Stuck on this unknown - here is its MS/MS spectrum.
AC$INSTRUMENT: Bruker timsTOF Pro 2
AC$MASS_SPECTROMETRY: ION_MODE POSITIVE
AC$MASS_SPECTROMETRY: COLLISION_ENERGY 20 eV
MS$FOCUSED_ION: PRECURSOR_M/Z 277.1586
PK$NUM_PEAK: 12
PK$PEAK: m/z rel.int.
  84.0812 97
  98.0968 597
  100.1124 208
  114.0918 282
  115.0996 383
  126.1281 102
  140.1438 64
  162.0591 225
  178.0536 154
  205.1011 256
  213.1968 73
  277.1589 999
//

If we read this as [M+H]+, the neutral should be 277.1586 - 1.0073 = 276.1513 Da.
Accurate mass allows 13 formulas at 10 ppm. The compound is C12H24N2O3S (+2.0 ppm, 2 rings plus double bonds).
Peak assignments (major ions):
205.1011 C8H17N2O2S+, loss of C4H8O
162.0591 C6H12NO2S+, loss of C6H13NO
115.0996 C6H13NO+, loss of C6H12NO2S
114.0918 C6H12NO+, loss of C6H13NO2S
98.0968 C6H12N+, loss of C6H13NO3S
Suggested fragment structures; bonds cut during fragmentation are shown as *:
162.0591 *S(=O)(=O)N1CCCCCC1
115.0996 *N1CCOC(C)(C)C1
114.0918 *N1CCOC(C)(C)C1
98.0968 *N1CCCCCC1
The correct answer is 1-[(2,2-dimethylmorpholin-4-yl)sulfonyl]azepane, C12H24N2O3S, SMILES CC1(C)CN(S(=O)(=O)N2CCCCCC2)CCO1.
